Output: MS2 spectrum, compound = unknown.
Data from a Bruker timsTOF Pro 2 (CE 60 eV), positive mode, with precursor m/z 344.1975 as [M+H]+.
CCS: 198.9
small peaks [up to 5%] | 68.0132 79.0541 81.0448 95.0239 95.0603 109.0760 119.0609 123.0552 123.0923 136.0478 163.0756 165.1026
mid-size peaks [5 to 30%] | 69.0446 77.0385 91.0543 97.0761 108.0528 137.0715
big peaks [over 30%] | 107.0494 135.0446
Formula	C19H25N3O3
Smiles	CCOC(=O)c1ccc(CNC(=O)c2cn(CC)nc2C(C)C)cc1
